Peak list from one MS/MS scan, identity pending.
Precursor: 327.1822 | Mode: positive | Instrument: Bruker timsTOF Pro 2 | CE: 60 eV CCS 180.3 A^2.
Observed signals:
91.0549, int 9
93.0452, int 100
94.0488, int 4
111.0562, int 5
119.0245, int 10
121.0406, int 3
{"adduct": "[M+H]+", "precursor_ion": "C18H23N4O2+", "formula": "C18H22N4O2", "rdbe": "10", "smiles": "CN(C)C(=O)c1cc(NC(=O)NC(C)(C)c2ccccc2)ccn1", "name": "N,N-dimethyl-4-{[(2-phenylpropan-2-yl)carbamoyl]amino}pyridine-2-carboxamide"}
